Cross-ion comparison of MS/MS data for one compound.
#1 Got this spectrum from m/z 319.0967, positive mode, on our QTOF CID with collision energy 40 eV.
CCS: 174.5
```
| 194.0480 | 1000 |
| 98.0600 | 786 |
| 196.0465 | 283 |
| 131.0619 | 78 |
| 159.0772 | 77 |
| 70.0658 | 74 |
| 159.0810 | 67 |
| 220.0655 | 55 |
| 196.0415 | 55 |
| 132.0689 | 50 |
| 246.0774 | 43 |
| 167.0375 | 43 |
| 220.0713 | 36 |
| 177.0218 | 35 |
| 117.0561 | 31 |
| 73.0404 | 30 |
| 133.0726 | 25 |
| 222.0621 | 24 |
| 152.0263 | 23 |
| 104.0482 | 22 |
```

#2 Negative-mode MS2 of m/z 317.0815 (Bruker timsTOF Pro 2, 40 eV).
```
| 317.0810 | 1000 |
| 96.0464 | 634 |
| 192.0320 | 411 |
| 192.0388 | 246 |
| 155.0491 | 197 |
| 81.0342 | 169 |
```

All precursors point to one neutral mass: 318.0894 from 319.0967 as [M+H]+, 318.0888 from 317.0815 as [M-H]-.
FORMULA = C15H15ClN4O2
FRAGMENTS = from the [M+H]+ precursor, 220.0655 C11H11ClN3+; 194.0480 C9H9ClN3+; 159.0772 C9H9N3+; 98.0600 C5H8NO+; 70.0658 C4H8N+
SMILES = Clc1ccccc1-n1ccc(NC(=O)C2CCCC(=O)N2)n1
